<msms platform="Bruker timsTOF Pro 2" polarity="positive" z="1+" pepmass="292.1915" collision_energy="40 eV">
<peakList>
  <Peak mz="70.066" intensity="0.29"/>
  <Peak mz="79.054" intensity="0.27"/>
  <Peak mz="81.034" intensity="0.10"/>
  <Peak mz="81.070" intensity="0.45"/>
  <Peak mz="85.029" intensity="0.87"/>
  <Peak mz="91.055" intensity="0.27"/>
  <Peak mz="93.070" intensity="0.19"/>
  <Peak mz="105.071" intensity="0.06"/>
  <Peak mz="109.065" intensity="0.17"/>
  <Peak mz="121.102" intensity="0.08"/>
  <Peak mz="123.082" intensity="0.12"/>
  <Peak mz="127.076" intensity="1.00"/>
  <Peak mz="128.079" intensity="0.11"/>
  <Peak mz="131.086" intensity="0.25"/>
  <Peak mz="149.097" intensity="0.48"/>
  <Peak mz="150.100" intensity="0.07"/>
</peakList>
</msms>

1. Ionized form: [M+H]+
2. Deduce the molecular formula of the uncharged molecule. C17H25NO3
3. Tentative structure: CCc1ccc(C2CCCN2C(=O)CCC2CCCO2)o1
4. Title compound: 1-[2-(5-ethylfuran-2-yl)pyrrolidin-1-yl]-3-(oxolan-2-yl)propan-1-one
